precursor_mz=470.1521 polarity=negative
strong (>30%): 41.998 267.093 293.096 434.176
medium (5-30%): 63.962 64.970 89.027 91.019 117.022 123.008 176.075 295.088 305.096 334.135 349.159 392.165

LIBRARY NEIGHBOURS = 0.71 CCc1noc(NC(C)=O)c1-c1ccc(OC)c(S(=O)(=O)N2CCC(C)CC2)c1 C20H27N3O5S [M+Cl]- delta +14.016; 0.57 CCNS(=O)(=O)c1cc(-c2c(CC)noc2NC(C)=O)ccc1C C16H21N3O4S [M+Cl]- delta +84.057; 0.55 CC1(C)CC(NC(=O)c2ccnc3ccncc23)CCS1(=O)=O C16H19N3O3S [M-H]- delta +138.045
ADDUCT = [M+Cl]-
CANDIDATE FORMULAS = C21H29N3O5S (-0.2 ppm), C16H30ClN7O3S (+1.8 ppm), C18H27F6NO4 (-4.0 ppm); 80 CHNOPSFCl formulas within 5 ppm
FORMULA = C21H29N3O5S
RDBE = 9
GROUPS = amide, methoxy, sulfonamide, benzene ring
SMILES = C1CCCCC(NS(=O)(=O)c2cc(-c3c(CC)noc3NC(C)=O)ccc2OC)C1
NAME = N-{4-[3-(CYCLOHEPTYLSULFAMOYL)-4-METHOXYPHENYL]-3-ETHYL-1,2-OXAZOL-5-YL}ACETAMIDE
INSTRUMENT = Orbitrap ID-X, MSn scans merged into one pseudo-MS2
COLLISION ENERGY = stepped or merged NCE 15/20/40/60
